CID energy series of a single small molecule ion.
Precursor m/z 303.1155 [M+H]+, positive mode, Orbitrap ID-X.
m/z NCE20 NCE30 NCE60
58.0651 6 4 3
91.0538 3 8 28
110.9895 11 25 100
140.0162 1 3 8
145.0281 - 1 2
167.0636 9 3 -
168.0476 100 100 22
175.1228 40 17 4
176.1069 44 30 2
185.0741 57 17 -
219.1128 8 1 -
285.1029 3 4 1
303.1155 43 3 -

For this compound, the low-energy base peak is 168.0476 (C8H10NOS+) and the high-energy base peak is 110.9895 (C5H3OS+).
- Which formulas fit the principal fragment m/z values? 185.0741 C8H13N2OS+, 176.1069 C11H14NO+, 175.1228 C11H15N2+, 168.0476 C8H10NOS+, 110.9895 C5H3OS+, 91.0538 C7H7+
- Proposed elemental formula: C16H18N2O2S
- Compound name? N-{3-[(phenylacetyl)amino]propyl}thiophene-2-carboxamide
- Which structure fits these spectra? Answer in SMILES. O=C(Cc1ccccc1)NCCCNC(=O)c1cccs1
